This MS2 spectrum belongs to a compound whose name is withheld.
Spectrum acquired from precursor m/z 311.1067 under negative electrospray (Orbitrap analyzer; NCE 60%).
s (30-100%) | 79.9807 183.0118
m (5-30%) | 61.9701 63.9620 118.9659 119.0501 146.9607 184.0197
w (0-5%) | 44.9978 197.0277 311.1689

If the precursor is [M-H]-, then M = 311.1067 + 1.0073 = 312.1140 Da.
Formula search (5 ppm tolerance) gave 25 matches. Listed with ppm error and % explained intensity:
C14H20N2O4S -1.3 ppm, 94%
C9H21ClN6O2S +1.5 ppm, 92%
C8H21N6O3PS +2.0 ppm, 94%
Tie-break: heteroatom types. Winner C14H20N2O4S (-1.3 ppm, RDBE 6); runner-up C8H21N6O3PS needs more element kinds.
How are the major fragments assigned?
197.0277 C9H9O3S-, loss of C5H10N2O
183.0118 C8H7O3S-, loss of C6H12N2O
79.9807 H2NO2S-, loss of C14H17NO2
63.9620 O2S-, loss of C14H19N2O2
61.9701 NOS-, loss of C14H19NO3
Fragment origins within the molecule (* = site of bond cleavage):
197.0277 *C(=O)c1cc(S(*)(=O)=O)cc(C)c1C
79.9807 *S(N)(=O)=O
The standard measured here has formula C14H20N2O4S and structure Cc1c(C)cc(S(N)(=O)=O)cc1C(=O)NCC1CCCO1.
